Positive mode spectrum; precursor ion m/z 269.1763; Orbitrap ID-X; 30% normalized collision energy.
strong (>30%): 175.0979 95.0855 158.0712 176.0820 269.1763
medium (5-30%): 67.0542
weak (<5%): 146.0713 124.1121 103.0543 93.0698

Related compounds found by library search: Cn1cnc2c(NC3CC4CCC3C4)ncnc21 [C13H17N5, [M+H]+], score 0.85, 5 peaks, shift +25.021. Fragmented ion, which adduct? [M+H]+. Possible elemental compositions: C16H20N4 (+0.8 ppm), C12H25FO5 (+1.6 ppm), C8H24N6O2S (+3.3 ppm), C13H21FN4O (-3.4 ppm). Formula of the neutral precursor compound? C16H20N4. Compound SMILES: c1ccc(-n2cnc(CNC3CC4CCC3C4)n2)cc1.
